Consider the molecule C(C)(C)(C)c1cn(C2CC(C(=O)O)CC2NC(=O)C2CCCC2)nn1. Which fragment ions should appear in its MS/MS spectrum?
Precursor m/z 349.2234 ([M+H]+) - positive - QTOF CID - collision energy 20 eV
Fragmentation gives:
m/z 126.1035: 3
m/z 128.0715: 20
m/z 155.0822: 2
m/z 190.1241: 3
m/z 207.1502: 5
m/z 208.1339: 5
m/z 225.1609: 16
m/z 253.1665: 41
m/z 265.1557: 2
m/z 303.2068: 4
m/z 321.2180: 58
m/z 349.2243: 100
